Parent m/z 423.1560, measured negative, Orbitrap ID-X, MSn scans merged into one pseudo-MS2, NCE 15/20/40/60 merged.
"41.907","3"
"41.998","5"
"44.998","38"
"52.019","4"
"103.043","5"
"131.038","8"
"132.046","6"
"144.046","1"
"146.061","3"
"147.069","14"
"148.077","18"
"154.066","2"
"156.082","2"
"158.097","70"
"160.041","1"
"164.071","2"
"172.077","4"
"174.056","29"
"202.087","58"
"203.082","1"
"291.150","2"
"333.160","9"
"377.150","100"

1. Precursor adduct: [M+HCOO]-
2. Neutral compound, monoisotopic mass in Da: 378.1580
3. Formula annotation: C22H22N2O4
4. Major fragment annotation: 377.150 C22H21N2O4-; 202.087 C12H12NO2-; 174.056 C10H8NO2-; 158.097 C11H12N-; 44.998 CHO2-
5. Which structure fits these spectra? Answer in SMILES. CC(=O)Nc1ccc(CC(=O)N2CCCC3(C2)OC(=O)c2ccccc23)cc1
